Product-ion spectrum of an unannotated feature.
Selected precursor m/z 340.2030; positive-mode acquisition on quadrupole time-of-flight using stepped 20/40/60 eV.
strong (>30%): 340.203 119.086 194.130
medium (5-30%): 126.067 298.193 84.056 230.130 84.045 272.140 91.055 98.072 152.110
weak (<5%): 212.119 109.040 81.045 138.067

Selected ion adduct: [M+H]+. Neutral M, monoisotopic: 339.1947. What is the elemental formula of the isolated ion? C20H26N3O2+. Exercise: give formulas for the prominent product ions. 298.193 C18H24N3O+, 272.140 C15H18N3O2+, 230.130 C13H16N3O+, 194.130 C10H16N3O+, 126.067 C5H8N3O+, 119.086 C9H11+, 91.055 C7H7+, 84.045 C4H6NO+. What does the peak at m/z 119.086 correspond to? C9H11+. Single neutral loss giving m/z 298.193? C2H2O. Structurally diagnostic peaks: 91.055 = benzyl/tropylium. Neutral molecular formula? C20H25N3O2. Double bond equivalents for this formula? 10. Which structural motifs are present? lactam; benzene ring. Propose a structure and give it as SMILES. Cc1ccc(C)c(Cc2nc(C3CC(=O)N(CC4CCC4)C3)no2)c1.
